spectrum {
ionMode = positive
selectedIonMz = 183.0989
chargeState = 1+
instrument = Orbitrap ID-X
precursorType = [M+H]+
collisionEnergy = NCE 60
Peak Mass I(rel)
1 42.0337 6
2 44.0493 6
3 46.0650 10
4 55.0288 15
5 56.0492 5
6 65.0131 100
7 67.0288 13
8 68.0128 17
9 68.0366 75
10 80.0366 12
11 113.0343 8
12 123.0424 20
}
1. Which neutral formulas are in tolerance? C6H10N6O (+0.1 ppm), C8H13F3O (-1.2 ppm)
2. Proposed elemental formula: C6H10N6O
3. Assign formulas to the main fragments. 68.0366 C3H4N2+, 65.0131 C3HN2+, 55.0288 C2H3N2+
4. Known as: dacarbazine
5. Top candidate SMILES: CN(C)N=Nc1nc[nH]c1C(N)=O
